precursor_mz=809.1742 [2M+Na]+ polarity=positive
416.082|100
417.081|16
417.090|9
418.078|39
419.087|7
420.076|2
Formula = C18H20ClN3O3S
Rdbe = 10
Instrument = Bruker timsTOF Pro 2
Collision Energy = 40 eV
Ccs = 262.8
